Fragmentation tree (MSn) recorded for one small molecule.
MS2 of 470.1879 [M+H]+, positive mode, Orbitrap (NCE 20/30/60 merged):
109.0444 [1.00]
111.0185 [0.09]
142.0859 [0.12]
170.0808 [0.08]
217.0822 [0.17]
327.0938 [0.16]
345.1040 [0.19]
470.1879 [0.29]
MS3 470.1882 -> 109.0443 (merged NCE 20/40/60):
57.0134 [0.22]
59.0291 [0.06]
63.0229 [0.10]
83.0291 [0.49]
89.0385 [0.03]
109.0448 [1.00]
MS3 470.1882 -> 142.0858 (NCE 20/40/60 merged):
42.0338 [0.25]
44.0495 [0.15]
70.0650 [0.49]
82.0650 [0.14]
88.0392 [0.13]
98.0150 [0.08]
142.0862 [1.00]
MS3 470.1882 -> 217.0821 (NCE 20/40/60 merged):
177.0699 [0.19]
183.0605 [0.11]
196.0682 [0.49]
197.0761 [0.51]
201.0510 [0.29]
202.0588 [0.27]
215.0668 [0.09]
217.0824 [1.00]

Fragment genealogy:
C25H26F2N3O4+ -(C18H20FN3O4)-> C7H6F+
C25H26F2N3O4+ -(C18H14F2N2O2)-> C7H12NO2+
Formula	C25H25F2N3O4
Smiles	COC(=O)C1CCN(C(=O)c2cn(Cc3cccc(F)c3)nc2OCc2cccc(F)c2)CC1
